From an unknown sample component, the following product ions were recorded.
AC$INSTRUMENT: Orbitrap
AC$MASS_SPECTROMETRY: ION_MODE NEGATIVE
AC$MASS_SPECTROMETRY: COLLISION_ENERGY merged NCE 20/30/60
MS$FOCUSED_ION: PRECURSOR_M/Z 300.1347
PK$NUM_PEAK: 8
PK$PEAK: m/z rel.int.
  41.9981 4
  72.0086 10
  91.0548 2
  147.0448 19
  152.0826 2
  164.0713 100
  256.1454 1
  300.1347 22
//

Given [M-H]-, one obtains M = 300.1347 + 1.0073 = 301.1420 Da.
A 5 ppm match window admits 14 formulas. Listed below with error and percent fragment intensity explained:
C10H20N7O2P +1.2 ppm, 100%
C16H19N3O3 -2.2 ppm, 100%
C9H16FN9O2 +2.9 ppm, 99%
Tied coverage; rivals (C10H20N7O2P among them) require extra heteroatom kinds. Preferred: C16H19N3O3, -2.2 ppm, RDBE 9.
Working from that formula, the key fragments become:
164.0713 C9H10NO2-, loss of C7H8N2O
147.0448 C9H7O2-, loss of C7H11N3O
72.0086 C2H2NO2-, loss of C14H16N2O
41.9981 CNO-, loss of C15H18N2O2; cyanate
Our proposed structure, Cc1n[nH]c(C)c1CC(=O)NC(Cc1ccccc1)C(=O)O, matches the formula C16H19N3O3.
Configuration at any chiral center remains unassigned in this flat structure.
